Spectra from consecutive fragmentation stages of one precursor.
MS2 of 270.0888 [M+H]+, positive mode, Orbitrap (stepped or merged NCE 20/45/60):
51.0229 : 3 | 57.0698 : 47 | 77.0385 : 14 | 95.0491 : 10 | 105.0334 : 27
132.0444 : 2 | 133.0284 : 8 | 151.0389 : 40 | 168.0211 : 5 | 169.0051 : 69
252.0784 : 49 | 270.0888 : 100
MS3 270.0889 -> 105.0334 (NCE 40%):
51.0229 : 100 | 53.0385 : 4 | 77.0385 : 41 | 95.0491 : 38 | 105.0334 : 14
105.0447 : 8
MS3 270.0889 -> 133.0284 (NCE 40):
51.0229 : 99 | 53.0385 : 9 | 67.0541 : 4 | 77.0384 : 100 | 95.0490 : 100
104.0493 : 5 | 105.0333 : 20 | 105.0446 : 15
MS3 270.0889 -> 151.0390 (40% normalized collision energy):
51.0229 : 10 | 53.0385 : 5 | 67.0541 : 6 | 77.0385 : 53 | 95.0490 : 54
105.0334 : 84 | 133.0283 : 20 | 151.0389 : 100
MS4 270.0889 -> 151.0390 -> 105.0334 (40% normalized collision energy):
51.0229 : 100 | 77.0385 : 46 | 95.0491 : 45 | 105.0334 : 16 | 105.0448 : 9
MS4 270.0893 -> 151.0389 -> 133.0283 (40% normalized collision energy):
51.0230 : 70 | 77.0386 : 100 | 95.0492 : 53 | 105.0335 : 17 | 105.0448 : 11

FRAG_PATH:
C13H17ClNO3+ -(C6H12ClNO2)-> C7H5O+
C13H17ClNO3+ -(C5H12ClNO)-> C8H5O2+
1. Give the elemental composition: C13H16ClNO3
2. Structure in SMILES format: CC(C)(C)C(=O)NCc1ccc(Cl)c(C(=O)O)c1
